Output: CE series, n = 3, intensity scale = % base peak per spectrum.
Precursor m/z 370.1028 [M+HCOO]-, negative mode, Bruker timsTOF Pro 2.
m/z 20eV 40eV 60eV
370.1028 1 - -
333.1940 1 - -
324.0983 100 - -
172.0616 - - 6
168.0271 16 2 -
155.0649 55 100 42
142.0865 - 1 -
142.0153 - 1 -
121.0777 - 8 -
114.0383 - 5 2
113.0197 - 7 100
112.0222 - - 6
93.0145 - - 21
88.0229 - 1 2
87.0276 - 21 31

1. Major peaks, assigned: 324.0983 C15H16F2N3OS-; 168.0271 C8H4F2NO-; 155.0649 C7H11N2S-; 93.0145 C6H2F-
2. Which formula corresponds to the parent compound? C15H17F2N3OS
3. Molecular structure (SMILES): O=C(NCc1cc(F)cc(F)c1)NC(C)c1csc(CC)n1
